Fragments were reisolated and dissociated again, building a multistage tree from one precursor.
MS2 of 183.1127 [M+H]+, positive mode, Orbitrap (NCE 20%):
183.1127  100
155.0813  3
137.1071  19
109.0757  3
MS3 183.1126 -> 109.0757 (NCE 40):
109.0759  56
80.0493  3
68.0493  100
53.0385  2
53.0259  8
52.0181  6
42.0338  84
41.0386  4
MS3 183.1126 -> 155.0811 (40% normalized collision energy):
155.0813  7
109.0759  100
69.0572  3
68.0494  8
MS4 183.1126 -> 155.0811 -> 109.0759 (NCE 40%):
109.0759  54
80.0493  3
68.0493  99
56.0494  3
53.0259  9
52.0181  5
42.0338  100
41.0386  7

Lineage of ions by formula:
C9H15N2O2+ -(C3H6O2)-> C6H9N2+
C9H15N2O2+ -(C2H4)-> C7H11N2O2+ -(CH2O2)-> C6H9N2+
formula	C9H14N2O2
smiles	CCn1nc(C)c(CC(=O)O)c1C
